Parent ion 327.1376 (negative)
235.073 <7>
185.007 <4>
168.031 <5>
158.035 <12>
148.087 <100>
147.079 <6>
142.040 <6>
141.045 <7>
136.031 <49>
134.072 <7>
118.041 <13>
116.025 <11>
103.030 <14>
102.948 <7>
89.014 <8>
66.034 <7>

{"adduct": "[M-H]-", "candidate_formulas": "C16H17FN6O (+0.3 ppm), C14H27F2O2PS (+3.5 ppm), C15H30ClFS2 (-3.9 ppm), C14H22FN4O2P (-4.8 ppm); 26 CHNOPSFCl formulas within 5 ppm", "formula": "C16H17FN6O", "smiles": "N#Cc1cnc(NCC2CCC(c3nc(C4CC4)n[nH]3)O2)c(F)c1", "instrument": "Orbitrap ID-X", "collision_energy": "NCE 60"}
